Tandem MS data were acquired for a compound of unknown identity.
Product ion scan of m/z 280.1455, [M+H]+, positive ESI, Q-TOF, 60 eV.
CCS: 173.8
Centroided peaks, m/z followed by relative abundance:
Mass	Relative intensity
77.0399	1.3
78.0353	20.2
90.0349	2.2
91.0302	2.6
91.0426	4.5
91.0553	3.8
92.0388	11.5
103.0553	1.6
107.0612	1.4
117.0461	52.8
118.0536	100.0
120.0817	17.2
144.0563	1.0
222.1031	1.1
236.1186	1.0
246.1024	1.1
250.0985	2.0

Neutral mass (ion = [M+H]+): 280.1455 - 1.0073 = 279.1382 Da.
formula_candidates=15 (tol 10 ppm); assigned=C17H17N3O; error=+3.8 ppm; rdbe=11
Here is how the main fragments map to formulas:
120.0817 C8H10N+, loss of C9H8N2O
118.0536 C7H6N2+, loss of C10H12NO
117.0461 C7H5N2+, loss of C10H13NO
91.0553 C7H7+, loss of C10H11N3O; benzyl/tropylium
Cleaved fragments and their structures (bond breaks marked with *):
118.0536 *c1ccc2nccn2c1
117.0461 *c1ccc2nccn2c1
91.0553 *c1ccc(*)c(C)c1
Top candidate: N-(4-ethyl-3-methylphenyl)imidazo[1,2-a]pyridine-6-carboxamide, C17H17N3O, SMILES c1(CC)ccc(NC(=O)c2ccc3nccn3c2)cc1C
